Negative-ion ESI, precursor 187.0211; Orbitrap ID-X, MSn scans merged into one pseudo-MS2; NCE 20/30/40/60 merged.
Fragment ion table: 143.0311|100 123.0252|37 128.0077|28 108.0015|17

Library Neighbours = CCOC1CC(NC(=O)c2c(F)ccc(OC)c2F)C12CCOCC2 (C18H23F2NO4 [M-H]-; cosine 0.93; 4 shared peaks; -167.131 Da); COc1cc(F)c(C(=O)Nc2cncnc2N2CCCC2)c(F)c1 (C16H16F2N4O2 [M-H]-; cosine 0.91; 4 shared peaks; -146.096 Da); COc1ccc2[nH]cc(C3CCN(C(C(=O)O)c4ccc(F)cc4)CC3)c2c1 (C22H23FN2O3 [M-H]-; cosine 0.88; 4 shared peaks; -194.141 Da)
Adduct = [M-H]-
Formula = C8H6F2O3
Fragments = 143.0311 C7H5F2O-, 128.0077 C6H2F2O-, 123.0252 C7H4FO-
Smiles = COc1ccc(F)c(C(=O)O)c1F
Name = 2,6-Difluoro-3-methoxybenzoic acid
